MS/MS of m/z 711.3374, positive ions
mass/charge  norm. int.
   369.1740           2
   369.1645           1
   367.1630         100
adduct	[2M+Na]+
neutral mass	344.1736
formula	C19H24N2O4
rdbe	9
instrument	Bruker timsTOF Pro 2
collision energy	40 eV
ccs	267.1
